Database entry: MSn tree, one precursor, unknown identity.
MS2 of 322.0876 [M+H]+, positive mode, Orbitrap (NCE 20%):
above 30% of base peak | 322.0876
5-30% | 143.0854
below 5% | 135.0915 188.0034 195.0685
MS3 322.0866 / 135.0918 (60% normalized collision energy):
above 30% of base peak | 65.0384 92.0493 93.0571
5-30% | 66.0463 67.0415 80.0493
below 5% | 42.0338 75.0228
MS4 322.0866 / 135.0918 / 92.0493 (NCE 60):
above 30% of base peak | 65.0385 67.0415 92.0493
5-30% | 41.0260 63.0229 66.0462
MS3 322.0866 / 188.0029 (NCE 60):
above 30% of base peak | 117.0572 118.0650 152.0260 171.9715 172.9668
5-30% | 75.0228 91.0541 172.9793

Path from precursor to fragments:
C16H18Cl2N3+, minus C8H7Cl2N gives C8H11N2+, minus C2H5N gives C6H6N+
C16H18Cl2N3+, minus C8H10N2 gives C8H8Cl2N+
Question: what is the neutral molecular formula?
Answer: C16H17Cl2N3
Question: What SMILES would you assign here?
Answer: Clc1cccc(N2CCN(Cc3ccncc3)CC2)c1Cl
